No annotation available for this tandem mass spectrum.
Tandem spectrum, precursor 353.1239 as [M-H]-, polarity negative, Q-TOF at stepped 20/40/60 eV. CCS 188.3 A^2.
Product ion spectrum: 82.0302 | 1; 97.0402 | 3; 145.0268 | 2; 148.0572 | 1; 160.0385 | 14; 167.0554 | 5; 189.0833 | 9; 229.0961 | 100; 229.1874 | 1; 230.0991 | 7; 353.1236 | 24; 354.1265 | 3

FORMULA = C16H17F3N4O2
SMILES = N1(C(=O)Nc2cc(C)on2)CCN(c2ccc(C(F)(F)F)cc2)CC1
